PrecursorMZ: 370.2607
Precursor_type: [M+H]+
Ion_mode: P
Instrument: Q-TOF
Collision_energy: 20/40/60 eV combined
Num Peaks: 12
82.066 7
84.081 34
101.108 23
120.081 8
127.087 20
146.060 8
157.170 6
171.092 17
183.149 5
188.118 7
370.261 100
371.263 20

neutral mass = 369.2529
formula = C21H31N5O
diagnostic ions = 84.081 = tetrahydropyridinium (piperidine type)
smiles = CC(C)(C)N1CCC(NC(=O)NCc2cccc(Cn3cccn3)c2)CC1
